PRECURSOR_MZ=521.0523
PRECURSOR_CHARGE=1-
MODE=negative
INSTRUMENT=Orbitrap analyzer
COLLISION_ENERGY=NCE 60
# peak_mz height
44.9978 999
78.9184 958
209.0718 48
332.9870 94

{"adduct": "[M+HCOO]-", "formula": "C22H19BrF2N2O3", "rdbe": "13", "smiles": "O(Cc1ccc(F)cc1F)c1cc(C)n(-c2cc(C(=O)NC)ccc2C)c(=O)c1Br"}
